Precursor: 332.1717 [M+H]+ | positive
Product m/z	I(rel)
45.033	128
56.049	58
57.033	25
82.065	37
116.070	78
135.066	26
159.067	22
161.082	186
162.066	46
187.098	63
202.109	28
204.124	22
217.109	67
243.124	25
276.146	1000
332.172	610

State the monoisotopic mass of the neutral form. 331.1644. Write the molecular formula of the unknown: C16H21N5O3. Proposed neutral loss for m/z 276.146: C3H4O. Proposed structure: CCc1nc(-c2ccc(N3CCN(C(=O)COC)CC3)nc2)no1. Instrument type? Orbitrap ID-X. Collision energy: merged NCE 15/20/30/60.
